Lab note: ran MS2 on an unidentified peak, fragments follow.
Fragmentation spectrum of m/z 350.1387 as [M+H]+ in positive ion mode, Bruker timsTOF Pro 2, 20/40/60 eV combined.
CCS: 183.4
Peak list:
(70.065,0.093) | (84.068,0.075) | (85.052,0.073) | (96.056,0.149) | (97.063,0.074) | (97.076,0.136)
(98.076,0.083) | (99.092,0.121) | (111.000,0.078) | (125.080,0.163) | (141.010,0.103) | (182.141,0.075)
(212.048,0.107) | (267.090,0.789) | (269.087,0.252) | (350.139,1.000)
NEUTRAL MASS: 349.1306
PRECURSOR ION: C16H21ClN5O2+
FRAGMENTS: 267.090 C13H16ClN2O2+; 212.048 C10H11ClNO2+; 141.010 C7H6ClO+; 111.000 C6H4Cl+; 99.092 C5H11N2+; 97.076 C5H9N2+; 96.056 C4H6N3+; 70.065 C4H8N+
FORMULA: C16H20ClN5O2
RDBE: 9
GROUPS: amide, tertiary amine, benzene ring, piperazine, aryl chloride
NAME: 2-(4-chlorophenoxy)-1-{4-[(5-methyl-1H-1,2,4-triazol-3-yl)methyl]piperazin-1-yl}ethan-1-one
SMILES: c1cc(OCC(=O)N2CCN(Cc3n[nH]c(C)n3)CC2)ccc1Cl
